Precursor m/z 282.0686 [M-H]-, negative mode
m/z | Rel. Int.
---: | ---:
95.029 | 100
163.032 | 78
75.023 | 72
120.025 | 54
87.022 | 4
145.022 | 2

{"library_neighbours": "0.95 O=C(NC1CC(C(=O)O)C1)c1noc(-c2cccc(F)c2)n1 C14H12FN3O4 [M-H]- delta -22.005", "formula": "C15H10FN3O2", "fragments": "120.025 C7H3FN-; 95.029 C6H4F-; 75.023 C6H3-", "groups": "amide; benzene ring; aryl fluoride", "smiles": "O=C(Nc1nonc1-c1ccccc1)c1cccc(F)c1", "instrument": "Bruker timsTOF Pro 2", "collision_energy": "60 eV", "ccs": "160.6"}
